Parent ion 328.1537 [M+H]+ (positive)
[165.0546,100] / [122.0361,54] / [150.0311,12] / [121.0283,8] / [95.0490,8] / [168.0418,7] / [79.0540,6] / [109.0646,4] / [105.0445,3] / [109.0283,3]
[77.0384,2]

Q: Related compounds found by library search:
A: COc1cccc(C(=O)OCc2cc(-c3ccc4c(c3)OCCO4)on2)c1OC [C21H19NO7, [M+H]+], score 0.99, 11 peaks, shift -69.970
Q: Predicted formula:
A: C19H21NO4
Q: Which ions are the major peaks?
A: 165.0546 C9H9O3+; 150.0311 C8H6O3+; 122.0361 C7H6O2+; 121.0283 C7H5O2+; 95.0490 C6H7O+
Q: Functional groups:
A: amide; methoxy; benzene ring
Q: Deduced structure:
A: COc1cccc(C(=O)NCC2Cc3ccccc3CO2)c1OC
Q: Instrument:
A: Orbitrap ID-X
Q: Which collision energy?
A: NCE 60%
